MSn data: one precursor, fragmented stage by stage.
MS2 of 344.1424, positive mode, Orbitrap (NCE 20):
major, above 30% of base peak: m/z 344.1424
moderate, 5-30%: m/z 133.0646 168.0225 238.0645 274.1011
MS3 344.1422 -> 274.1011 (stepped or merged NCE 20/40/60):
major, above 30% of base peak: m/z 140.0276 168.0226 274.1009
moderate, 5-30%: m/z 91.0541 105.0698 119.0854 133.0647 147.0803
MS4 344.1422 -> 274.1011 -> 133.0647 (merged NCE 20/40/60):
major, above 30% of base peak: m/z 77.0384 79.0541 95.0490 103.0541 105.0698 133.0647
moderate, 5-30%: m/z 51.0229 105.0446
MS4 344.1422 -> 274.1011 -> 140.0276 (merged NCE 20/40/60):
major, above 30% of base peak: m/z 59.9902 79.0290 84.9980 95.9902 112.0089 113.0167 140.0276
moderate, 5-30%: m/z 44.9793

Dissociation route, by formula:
C18H22N3O2S+ -(C4H6O)-> C14H16N3OS+ -(C5H7N3S)-> C9H9O+
C18H22N3O2S+ -(C4H6O)-> C14H16N3OS+ -(C9H10O)-> C5H6N3S+
Q: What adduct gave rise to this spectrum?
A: [M+H]+
Q: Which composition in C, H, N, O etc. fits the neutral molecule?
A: C18H21N3O2S
Q: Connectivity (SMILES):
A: Cc1ccc(C(=O)CSc2ccc(NC(=O)C(C)C)nn2)c(C)c1
